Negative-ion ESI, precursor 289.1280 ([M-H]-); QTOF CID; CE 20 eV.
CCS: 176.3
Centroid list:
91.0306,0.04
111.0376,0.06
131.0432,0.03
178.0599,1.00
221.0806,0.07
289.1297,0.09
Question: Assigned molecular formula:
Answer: C12H17F3N4O
Question: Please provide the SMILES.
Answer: CCn1ncc(NC(=O)NC(C)C2CC2)c1C(F)(F)F
